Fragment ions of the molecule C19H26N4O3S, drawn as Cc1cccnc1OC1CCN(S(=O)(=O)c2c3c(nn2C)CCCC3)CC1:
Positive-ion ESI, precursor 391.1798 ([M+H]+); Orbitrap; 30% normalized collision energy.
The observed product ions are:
228.0801 | 100 <C9H14N3O2S+>
282.1271 | 71 <C13H20N3O2S+>
199.0535 | 56 <C8H11N2O2S+>
110.0600 | 36 <C6H8NO+>
218.1653 | 13
82.0650 | 11 <C5H8N+>
135.0916 | 6 <C8H11N2+>
84.0807 | 3 <C5H10N+>
149.1072 | 3 <C9H13N2+>
189.1385 | 2
149.0233 | 2
